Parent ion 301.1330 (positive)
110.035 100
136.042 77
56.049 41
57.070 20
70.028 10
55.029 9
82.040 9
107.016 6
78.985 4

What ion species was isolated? [M+H]+
Possible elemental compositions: C12H20N4O3S (+0.4 ppm), C13H26Cl2O3 (-0.6 ppm), C10H22FN2O5P (+2.3 ppm), C13H13FN8 (+3.3 ppm), C11H24O7S (+4.8 ppm); 18 CHNOPSFCl formulas within 5 ppm
Formula: C12H20N4O3S
Fragment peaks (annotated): 136.042 C4H10NO2S+, 110.035 C4H4N3O+, 56.049 C3H6N+
Key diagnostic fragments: 57.070 = butyl cation
Top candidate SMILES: CC(C)(C)n1cc(NC(=O)N2CCS(=O)(=O)CC2)cn1
Instrument: Orbitrap ID-X
Energy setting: NCE 60
